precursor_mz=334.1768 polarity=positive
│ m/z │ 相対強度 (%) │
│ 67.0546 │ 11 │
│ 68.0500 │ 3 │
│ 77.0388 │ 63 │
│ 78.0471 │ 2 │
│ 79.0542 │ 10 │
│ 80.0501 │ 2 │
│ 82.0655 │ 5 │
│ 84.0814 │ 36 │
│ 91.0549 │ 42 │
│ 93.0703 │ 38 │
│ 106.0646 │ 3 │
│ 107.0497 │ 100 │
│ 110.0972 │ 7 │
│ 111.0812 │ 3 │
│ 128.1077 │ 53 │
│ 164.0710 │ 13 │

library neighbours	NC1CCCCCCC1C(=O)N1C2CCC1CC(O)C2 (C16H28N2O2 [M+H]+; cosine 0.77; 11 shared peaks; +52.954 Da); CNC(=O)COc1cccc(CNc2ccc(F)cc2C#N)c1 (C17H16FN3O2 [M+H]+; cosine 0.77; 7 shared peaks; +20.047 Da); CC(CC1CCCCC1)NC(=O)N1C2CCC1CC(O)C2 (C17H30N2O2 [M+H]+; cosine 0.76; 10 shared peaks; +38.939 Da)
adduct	[M+H]+
neutral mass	333.1689
formula	C17H23N3O4
diagnostic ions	91.0549 = benzyl/tropylium; 84.0814 = tetrahydropyridinium (piperidine type); 77.0388 = phenyl
groups	amide; alcohol; urea; benzene ring; piperidine; pyrrolidine
smiles	NC(=O)COc1cccc(CNC(=O)N2C3CCC2CC(O)C3)c1
instrument	Bruker timsTOF Pro 2
collision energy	60 eV
ccs	173.7
